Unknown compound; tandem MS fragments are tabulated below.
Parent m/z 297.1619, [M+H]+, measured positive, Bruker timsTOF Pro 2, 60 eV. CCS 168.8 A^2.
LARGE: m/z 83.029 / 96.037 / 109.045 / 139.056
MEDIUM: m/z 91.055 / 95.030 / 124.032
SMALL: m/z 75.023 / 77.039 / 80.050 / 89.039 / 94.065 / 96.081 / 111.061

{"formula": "C15H21FN2O3", "smiles": "COc1cc(F)cc(CN2CCCC(O)(CC(N)=O)C2)c1"}
